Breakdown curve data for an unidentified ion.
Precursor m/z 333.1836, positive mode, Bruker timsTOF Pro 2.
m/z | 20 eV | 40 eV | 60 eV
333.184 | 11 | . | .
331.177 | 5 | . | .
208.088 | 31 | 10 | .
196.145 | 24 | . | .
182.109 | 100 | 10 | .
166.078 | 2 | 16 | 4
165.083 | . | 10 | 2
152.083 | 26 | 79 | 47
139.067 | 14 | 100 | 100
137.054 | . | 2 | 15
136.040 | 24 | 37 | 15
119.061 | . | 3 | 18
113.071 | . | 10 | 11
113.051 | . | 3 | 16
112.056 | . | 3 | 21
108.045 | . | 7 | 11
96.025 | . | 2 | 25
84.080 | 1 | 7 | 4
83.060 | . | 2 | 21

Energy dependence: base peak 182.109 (C9H13FN3+) at low CE -> 139.067 (C7H8FN2+) at high CE.
ADDUCT: [M+H]+
FRAGMENTS: 208.088 C10H11FN3O+, 182.109 C9H13FN3+, 166.078 C8H9FN3+, 152.083 C7H10N3O+, 139.067 C7H8FN2+, 119.061 C7H7N2+, 113.071 C5H9N2O+, 113.051 C5H6FN2+
FORMULA: C16H21FN6O
NAME: 4-(3-fluoropyridin-2-yl)-N-(1,3,5-trimethyl-1H-pyrazol-4-yl)piperazine-1-carboxamide
SMILES: C1CN(c2ncccc2F)CCN1C(=O)Nc1c(C)nn(C)c1C
